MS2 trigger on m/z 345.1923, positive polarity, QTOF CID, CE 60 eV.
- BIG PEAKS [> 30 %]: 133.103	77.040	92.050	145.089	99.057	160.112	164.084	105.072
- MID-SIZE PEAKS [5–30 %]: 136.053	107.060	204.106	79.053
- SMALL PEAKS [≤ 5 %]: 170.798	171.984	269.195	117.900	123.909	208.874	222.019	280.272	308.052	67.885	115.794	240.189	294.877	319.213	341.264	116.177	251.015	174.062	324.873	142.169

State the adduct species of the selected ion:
[M+H]+
Exact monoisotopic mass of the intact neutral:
344.1848
Main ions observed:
145.089 C10H11N+, 92.050 C6H6N+, 77.040 C6H5+
State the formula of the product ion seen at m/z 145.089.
C10H11N+
Assigned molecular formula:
C18H24N4O3
What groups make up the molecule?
amide; benzene ring
Which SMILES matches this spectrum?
CCc1noc(CN(C)C(=O)c2ccccc2NC(=O)C(C)(C)C)n1
Compound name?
2-(2,2-dimethylpropanamido)-N-[(3-ethyl-1,2,4-oxadiazol-5-yl)methyl]-N-methylbenzamide
